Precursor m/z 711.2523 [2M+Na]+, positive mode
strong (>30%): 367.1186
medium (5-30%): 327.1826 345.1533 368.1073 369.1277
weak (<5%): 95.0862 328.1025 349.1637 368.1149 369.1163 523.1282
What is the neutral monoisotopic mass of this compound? 344.1307. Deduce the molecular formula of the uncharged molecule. C17H20N4O2S. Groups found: nitrile, urea, benzene ring, thiazole. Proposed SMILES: Cc1cnc(C(C)(C)NC(=O)NCCOc2ccc(C#N)cc2)s1. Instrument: Bruker timsTOF Pro 2. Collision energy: 20 eV. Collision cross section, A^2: 245.3.
